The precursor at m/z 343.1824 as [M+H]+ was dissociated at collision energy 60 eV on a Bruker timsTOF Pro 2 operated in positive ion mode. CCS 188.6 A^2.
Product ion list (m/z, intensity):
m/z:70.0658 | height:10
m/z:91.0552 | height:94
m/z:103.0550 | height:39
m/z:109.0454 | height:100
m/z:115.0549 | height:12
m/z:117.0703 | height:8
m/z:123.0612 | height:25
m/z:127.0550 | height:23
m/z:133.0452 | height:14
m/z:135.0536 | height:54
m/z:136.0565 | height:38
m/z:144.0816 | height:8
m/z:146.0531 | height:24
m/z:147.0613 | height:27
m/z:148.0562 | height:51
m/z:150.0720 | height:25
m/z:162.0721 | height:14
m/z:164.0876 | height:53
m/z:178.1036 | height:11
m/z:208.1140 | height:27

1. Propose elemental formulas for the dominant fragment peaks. 164.0876 C10H11FN+, 148.0562 C9H7FN+, 109.0454 C7H6F+
2. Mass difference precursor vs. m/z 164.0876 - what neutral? C10H13NO2
3. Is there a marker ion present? 109.0454 = fluorobenzyl
4. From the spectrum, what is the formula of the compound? C20H23FN2O2
5. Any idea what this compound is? N-benzyl-2-[2-(3-fluorophenyl)morpholin-4-yl]propanamide
6. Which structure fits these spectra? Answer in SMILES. CC(C(=O)NCc1ccccc1)N1CCOC(c2cccc(F)c2)C1
